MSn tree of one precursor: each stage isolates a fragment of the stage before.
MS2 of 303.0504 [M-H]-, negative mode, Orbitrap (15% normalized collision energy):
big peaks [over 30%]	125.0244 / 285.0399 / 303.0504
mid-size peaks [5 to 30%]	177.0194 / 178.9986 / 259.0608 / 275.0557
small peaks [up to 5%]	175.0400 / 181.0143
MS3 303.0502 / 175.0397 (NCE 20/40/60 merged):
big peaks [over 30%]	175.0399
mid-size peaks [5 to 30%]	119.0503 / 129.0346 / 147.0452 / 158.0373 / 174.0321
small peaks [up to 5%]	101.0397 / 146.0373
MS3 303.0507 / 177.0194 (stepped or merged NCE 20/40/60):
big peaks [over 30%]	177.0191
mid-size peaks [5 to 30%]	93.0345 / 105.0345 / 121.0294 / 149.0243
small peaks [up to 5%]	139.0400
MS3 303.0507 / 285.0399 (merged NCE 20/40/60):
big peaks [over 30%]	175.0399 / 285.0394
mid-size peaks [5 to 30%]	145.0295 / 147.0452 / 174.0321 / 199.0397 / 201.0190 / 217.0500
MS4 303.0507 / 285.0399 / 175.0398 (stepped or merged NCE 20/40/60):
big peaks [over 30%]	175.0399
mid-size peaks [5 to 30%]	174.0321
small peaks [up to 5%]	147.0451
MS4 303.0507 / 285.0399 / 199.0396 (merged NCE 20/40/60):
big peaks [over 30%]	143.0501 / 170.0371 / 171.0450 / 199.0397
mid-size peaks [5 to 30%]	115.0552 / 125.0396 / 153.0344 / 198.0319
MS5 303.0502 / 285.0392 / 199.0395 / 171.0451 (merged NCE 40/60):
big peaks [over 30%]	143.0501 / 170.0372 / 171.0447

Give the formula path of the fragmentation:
C15H11O7-, minus C6H6O3 gives C9H5O4-
C15H11O7-, minus H2O gives C15H9O6-, minus C3H2O3 gives C12H7O3-, minus CO gives C11H7O2-
Which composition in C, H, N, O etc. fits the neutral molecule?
C15H12O7
Annotated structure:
O=C1c2c(O)cc(O)cc2OC(c2ccc(O)c(O)c2)C1O
Name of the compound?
Taxifolin
In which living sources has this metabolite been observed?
Silybum marianum, Pinus sylvestris, Acacia mearnsii, Acacia carneorum and 125 more
